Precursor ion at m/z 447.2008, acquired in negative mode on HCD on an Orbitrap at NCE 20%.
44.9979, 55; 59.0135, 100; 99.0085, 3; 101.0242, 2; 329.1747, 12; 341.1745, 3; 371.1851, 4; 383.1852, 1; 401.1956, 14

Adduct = [M+HCOO]-
Formula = C23H30O6
Smiles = CC(=O)OCC(=O)C1(O)CCC2C3CCC4=CC(=O)C=CC4(C)C3C(O)CC21C
Name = prednisolone acetate
Reported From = Rehmannia glutinosa
